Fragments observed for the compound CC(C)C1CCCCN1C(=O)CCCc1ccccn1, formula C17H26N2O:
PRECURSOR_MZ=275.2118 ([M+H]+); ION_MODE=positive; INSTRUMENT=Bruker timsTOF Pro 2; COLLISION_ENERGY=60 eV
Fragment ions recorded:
strong (>30%): 92.050 [C6H6N+] 120.081 [C8H10N+]
medium (5-30%): 78.034 [C5H4N+] 106.065 [C7H8N+] 118.065 [C8H8N+]
weak (<5%): 65.039 [C5H5+] 77.039 [C6H5+] 80.049 [C5H6N+]
CCS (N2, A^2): 167.1
